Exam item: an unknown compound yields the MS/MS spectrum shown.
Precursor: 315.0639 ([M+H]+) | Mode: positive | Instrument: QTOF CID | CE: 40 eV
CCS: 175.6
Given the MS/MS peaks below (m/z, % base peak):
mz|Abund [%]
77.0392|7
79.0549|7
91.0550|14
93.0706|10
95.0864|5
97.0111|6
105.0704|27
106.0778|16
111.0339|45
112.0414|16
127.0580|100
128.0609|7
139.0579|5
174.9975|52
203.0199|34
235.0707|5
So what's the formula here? C13H15FN2O2S2. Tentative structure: CC(C)(C)c1ccc(S(=O)(=O)Nc2ccncc2F)s1. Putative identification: 5-tert-butyl-N-(3-fluoropyridin-4-yl)thiophene-2-sulfonamide.
